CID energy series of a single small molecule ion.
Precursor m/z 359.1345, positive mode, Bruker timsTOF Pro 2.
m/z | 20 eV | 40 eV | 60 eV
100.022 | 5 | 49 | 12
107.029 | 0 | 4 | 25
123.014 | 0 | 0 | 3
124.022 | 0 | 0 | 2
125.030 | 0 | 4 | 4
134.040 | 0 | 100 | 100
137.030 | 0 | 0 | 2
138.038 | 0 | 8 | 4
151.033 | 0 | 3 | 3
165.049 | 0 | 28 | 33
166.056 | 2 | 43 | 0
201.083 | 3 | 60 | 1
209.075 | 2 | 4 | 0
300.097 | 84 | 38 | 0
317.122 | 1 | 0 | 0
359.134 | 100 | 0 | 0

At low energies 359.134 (C18H20FN4OS+) dominates the spectrum; 134.040 (C8H5FN+) does so at high energies.
ADDUCT: [M+H]+
FRAGMENTS: 300.097 C16H15FN3S+; 201.083 C12H10FN2+; 166.056 C8H10N2S+; 134.040 C8H5FN+; 107.029 C7H4F+; 100.022 C4H6NS+
FORMULA: C18H19FN4OS
SMILES: CC(=O)NC1(c2nc(C)cs2)CCN(Cc2cc(C#N)ccc2F)C1
